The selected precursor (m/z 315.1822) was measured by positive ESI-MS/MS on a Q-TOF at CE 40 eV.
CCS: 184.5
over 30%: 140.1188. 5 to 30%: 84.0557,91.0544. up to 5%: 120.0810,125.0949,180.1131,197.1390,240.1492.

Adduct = [M+H]+
Precursor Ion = C17H23N4O2+
Formula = C17H22N4O2
Groups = amide, benzene ring, pyrazole
Smiles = CC(C)(C)c1cc(NC(=O)CNC(=O)Cc2ccccc2)[nH]n1
